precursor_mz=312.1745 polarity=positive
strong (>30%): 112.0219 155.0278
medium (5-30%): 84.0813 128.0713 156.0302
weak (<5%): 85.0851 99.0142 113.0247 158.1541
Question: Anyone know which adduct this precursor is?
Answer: [M+H]+
Question: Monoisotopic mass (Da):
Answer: 311.1667
Question: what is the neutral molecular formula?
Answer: C15H25N3O2S
Question: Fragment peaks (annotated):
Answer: 155.0278 C6H7N2OS+; 128.0713 C6H10NO2+; 112.0219 C5H6NS+; 84.0813 C5H10N+
Question: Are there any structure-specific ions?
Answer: 84.0813 = tetrahydropyridinium (piperidine type)
Question: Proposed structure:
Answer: CC(C)COC1CCN(C(=O)NCCc2nccs2)CC1
Question: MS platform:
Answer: Bruker timsTOF Pro 2
Question: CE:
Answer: 40 eV
Question: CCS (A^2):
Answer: 181.3
